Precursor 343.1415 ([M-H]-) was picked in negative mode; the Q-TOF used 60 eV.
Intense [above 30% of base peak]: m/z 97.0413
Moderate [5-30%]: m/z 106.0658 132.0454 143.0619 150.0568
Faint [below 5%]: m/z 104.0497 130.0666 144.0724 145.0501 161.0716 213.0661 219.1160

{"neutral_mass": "344.1485", "fragments": "143.0619 C9H7N2-, 132.0454 C8H6NO-, 106.0658 C7H8N-, 97.0413 C4H5N2O-", "formula": "C17H20N4O4", "smiles": "Cc1ccc(NC(=O)c2c[nH]c(=O)n2C)cc1C(=O)N1CCOCC1"}
